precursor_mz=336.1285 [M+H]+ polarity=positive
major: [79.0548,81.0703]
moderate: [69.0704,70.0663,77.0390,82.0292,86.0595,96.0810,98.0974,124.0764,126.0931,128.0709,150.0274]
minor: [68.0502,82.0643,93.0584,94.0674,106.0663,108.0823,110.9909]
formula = C12H16F3N5O3
fragments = 150.0274 C4H3F3N3+, 98.0974 C6H12N+, 82.0292 C4H4NO+, 81.0703 C6H9+, 79.0548 C6H7+
smiles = CC1CN(C(=O)NCc2nc(C(F)(F)F)n[nH]2)CCC1C(=O)O
instrument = Bruker timsTOF Pro 2
collision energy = 60 eV
ccs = 173.8
